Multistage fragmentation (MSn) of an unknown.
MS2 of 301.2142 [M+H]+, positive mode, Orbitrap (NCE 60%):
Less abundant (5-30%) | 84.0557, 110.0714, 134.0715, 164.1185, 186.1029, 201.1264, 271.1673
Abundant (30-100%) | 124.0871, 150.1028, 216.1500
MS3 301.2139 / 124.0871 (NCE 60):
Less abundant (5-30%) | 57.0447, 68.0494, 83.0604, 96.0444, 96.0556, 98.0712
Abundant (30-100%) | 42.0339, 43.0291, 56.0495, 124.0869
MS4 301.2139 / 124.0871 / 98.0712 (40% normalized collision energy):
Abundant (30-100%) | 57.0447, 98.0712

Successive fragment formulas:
C16H25N6+, minus C10H15N3 gives C6H10N3+, minus C2H2 gives C4H8N3+
{"formula": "C16H24N6", "smiles": "Cn1cnnc1C1CCN(c2nccc(C(C)(C)C)n2)CC1"}
